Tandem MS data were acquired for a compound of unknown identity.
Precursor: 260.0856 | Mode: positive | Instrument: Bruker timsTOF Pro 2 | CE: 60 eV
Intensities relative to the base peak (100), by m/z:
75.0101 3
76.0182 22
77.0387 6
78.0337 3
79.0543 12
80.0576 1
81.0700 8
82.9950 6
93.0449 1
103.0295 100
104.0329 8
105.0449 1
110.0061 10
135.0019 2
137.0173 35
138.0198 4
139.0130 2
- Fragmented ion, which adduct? [M+H]+
- Elemental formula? C13H13N3OS
- What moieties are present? amide; pyridine; thiazole
- Inferred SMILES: O=C(NC1CC2CC2C1)c1nc2cccnc2s1
